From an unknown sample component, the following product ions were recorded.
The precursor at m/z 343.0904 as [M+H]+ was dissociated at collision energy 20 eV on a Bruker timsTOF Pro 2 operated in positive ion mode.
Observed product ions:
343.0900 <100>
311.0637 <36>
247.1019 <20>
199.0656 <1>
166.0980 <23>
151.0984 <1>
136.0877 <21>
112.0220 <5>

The [M+H]+ assignment implies a neutral mass of 343.0904 - 1.0073 = 342.0831 Da.
Of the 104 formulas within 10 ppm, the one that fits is C13H18N4O3S2 (+3.2 ppm, RDBE 7).
Product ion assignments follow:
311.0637 C12H15N4O2S2+, loss of methanol (CH4O)
166.0980 C8H12N3O+, loss of C5H7NO2S2
136.0877 C7H10N3+, loss of C6H9NO3S2
Here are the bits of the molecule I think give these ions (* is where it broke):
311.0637 *Cc1nc2n(n1)CCCC2NS(=O)(=O)c1ccc(C)s1
166.0980 *C1CCCn2nc(COC)nc21
136.0877 *Cc1nc2n(n1)CCCC2*
What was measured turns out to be COCc1nc2n(n1)CCCC2NS(=O)(=O)c1ccc(C)s1, i.e. C13H18N4O3S2.
